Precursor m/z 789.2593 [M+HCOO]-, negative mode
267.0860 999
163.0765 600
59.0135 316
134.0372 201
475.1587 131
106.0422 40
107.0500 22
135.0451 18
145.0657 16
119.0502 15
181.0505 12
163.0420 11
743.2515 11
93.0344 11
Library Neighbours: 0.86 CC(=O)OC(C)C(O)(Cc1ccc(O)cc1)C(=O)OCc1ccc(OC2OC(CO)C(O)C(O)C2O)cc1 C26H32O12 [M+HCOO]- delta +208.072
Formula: C37H44O16
Fragments: 475.1587 C24H27O10-; 267.0860 C13H15O6-; 163.0765 C10H11O2-; 134.0372 C8H6O2-; 59.0135 C2H3O2-
Rdbe: 16
Class: Organic oxygen compounds > Organooxygen compounds > Carbohydrates and carbohydrate conjugates
Smiles: CC(=O)OC(C)C(O)(Cc1ccc(O)cc1)C(=O)OC(C)C(O)(Cc1ccc(O)cc1)C(=O)OCc1ccc(OC2OC(CO)C(O)C(O)C2O)cc1
Instrument: Orbitrap ID-X
Collision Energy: merged NCE 15/20/60
